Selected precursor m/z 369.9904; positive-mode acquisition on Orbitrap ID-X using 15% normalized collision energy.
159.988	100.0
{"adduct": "[M+H]+", "formula": "C14H12ClN3OS3", "fragments": "159.988 C5H6NOS2+", "smiles": "O=C(CSC1=NCCS1)Nc1nc(-c2ccc(Cl)cc2)cs1", "name": "N-[4-(4-chlorophenyl)-1,3-thiazol-2-yl]-2-(4,5-dihydro-1,3-thiazol-2-ylsulfanyl)acetamide"}
